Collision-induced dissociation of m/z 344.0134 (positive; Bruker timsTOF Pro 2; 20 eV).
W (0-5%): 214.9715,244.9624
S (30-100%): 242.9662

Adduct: [M+H]+
Formula: C13H14BrNO5
Fragments: 242.9662 C9H8BrO3+
Groups: carboxylic acid; amide; methoxy; benzene ring; aryl bromide
Smiles: COc1cc(C(=O)NC2(C(=O)O)CC2)cc(OC)c1Br
